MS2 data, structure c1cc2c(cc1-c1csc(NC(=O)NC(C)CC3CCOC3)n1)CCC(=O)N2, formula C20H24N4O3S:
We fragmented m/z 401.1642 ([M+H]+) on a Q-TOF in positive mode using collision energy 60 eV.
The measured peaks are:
strong (>30%): 160.0762 162.0378 204.0535 219.0593 [C11H11N2OS+] 246.0703 [C12H12N3OS+] 272.0495 [C13H10N3O2S+]
medium (5-30%): 145.0766 148.0223 150.0380 170.0656 171.0675 177.0497 186.0790 187.0333 [C10H7N2S+] 187.0870 191.0560 192.0555 216.0237 [C10H6N3OS+] 218.0398 [C10H8N3OS+] 230.0387 [C11H8N3OS+]
